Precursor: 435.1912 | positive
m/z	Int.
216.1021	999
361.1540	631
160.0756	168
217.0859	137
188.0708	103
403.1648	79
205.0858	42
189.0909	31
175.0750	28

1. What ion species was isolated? [M+H]+
2. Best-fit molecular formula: C25H26N2O5
3. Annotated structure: C(=O)(c1cc(C)c2ccccc2n1)N1CCc2cc(OC)c(OC)cc2C1CC(=O)OC
4. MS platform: Orbitrap ID-X
5. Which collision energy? NCE 30%
